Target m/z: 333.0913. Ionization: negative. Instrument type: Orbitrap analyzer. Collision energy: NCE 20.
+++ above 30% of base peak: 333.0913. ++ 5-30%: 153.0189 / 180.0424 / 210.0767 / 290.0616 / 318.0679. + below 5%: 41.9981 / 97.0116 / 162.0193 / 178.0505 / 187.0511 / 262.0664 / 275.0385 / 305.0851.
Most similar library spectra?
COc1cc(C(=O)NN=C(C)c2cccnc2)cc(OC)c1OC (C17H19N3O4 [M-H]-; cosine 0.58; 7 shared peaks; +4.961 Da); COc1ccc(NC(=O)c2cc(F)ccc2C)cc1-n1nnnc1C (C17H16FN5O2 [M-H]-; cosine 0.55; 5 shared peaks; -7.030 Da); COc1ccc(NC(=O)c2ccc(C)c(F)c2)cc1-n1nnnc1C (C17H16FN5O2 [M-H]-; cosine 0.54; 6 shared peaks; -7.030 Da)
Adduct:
[M-H]-
What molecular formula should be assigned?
C16H18N2O4S
Formula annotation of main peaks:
318.0679 C15H14N2O4S-, 210.0767 C10H12NO4-, 180.0424 C9H8O4-
Which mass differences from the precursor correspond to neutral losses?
CH3 (a methyl radical) to 318.0679
Structural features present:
amide; methoxy; benzene ring; thiophene
Canonical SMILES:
COc1cc(C(=O)NN=Cc2ccsc2C)cc(OC)c1OC
